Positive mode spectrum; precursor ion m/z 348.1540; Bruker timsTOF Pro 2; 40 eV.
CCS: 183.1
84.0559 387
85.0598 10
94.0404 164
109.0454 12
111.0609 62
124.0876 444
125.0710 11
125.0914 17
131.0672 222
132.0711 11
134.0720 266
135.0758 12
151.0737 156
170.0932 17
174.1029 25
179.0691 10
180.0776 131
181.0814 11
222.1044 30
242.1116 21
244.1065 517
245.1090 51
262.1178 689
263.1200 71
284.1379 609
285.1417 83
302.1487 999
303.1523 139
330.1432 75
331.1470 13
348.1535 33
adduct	[M+H]+
candidate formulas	C15H20F3N3O3 (+3.0 ppm), C23H19F2N (-5.3 ppm), C17H27ClFNOS (-5.4 ppm), C8H17F4N9O2 (+7.5 ppm), C15H26ClN3O2S (+9.5 ppm); 61 CHNOPSFCl formulas within 10 ppm
formula	C15H20F3N3O3
precursor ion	C15H21F3N3O3+
smiles	CC(C)(C(=O)O)n1ccc(NC(=O)C2CCCC(C(F)(F)F)C2)n1
